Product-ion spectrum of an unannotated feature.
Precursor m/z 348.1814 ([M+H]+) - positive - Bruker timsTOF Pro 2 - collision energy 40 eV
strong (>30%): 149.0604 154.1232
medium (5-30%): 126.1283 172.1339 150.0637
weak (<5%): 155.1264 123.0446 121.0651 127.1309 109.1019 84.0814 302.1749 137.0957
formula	C19H25NO5
groups	carboxylic acid; amide; benzene ring; piperidine
smiles	CC(C)(C(=O)O)C1CCCN(C(=O)Cc2ccc3c(c2)OCCO3)C1
